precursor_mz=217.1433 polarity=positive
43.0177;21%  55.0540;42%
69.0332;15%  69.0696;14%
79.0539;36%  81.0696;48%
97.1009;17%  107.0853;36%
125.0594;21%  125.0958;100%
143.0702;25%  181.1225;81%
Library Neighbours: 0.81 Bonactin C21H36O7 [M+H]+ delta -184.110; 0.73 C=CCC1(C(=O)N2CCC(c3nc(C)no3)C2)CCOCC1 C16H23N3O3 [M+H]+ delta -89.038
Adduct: [M+H]+
Candidate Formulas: C11H20O4 (-0.6 ppm)
Formula: C11H20O4
Rdbe: 2
Class: Oxolanes
Smiles: CCC(O)CC1CCC(C(C)C(=O)O)O1
Name: Homononactinic acid
Instrument: Orbitrap ID-X
Collision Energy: merged NCE 15/20/60
